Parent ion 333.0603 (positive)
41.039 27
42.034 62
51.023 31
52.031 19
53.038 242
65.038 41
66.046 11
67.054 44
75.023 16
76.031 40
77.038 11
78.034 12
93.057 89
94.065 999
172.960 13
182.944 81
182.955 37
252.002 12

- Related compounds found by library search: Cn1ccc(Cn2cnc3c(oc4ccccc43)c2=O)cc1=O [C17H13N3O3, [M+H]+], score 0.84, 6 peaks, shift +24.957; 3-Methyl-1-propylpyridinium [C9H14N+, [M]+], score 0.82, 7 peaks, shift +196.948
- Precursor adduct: [M+H]+
- Formula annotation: C16H17BrN2O
- What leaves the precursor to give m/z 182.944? C9H14N2
- Connectivity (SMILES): Cn1cccc1CN(C(=O)c1ccccc1Br)C1CC1
- Instrument: Orbitrap ID-X, MSn scans merged into one pseudo-MS2
- CE: NCE 15/20/40/60 merged
